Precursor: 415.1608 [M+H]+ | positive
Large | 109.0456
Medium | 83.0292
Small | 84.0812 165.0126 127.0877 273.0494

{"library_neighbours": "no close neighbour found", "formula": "C21H23FN4O2S", "diagnostic_ions": "109.0456 = fluorobenzyl, 84.0812 = tetrahydropyridinium (piperidine type)", "smiles": "CC(=O)NC1CCCN(C(=O)c2cc3c(C)nn(Cc4ccc(F)cc4)c3s2)C1", "instrument": "Bruker timsTOF Pro 2", "collision_energy": "60 eV", "ccs": "202.2"}
